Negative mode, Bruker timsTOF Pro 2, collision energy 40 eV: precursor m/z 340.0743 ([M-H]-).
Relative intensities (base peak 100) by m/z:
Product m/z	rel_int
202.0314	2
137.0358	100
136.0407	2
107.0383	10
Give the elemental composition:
C17H12FN3O4
Product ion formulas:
137.0358 C6H5N2O2-
Q: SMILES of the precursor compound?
c1cc(NC(=O)Cc2coc(-c3ccc(F)cc3)n2)ccc1[N+](=O)[O-]
Molecule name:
2-[2-(4-fluorophenyl)-1,3-oxazol-4-yl]-N-(4-nitrophenyl)acetamide
